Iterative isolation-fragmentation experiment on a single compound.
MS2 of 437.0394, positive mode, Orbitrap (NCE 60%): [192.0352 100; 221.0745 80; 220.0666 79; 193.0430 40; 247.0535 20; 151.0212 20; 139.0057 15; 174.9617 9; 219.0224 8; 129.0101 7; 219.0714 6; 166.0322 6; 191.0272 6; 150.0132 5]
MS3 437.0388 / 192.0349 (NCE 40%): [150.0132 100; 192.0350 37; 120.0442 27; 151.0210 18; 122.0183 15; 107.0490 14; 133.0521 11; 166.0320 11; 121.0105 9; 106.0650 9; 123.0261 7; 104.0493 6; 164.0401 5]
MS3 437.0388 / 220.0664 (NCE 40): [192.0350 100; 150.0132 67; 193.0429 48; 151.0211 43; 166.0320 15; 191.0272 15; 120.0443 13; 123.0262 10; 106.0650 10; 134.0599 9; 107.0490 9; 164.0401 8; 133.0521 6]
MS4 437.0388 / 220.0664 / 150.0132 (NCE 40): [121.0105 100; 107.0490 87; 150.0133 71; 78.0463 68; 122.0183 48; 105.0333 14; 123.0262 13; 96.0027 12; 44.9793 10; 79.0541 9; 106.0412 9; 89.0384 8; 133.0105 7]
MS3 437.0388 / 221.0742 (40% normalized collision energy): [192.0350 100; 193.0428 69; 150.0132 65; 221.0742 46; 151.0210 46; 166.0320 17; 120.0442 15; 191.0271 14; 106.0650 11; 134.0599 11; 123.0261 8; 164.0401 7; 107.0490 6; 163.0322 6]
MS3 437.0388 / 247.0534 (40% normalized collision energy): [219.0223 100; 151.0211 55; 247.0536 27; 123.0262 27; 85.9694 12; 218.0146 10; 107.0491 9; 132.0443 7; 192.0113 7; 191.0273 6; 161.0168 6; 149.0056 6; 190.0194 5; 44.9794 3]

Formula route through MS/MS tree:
C19H18ClN2O4S2+, minus C10H10ClO3S gives C9H8N2OS+
C19H18ClN2O4S2+, minus C8H6ClO3S gives C11H12N2OS+
C19H18ClN2O4S2+, minus C8H5ClO3S gives C11H13N2OS+
C19H18ClN2O4S2+, minus C7H7ClO2S gives C12H11N2O2S+
adduct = [M+H]+
formula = C19H17ClN2O4S2
smiles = CCOc1ccc(-c2csc(NC(=O)CS(=O)(=O)c3ccc(Cl)cc3)n2)cc1
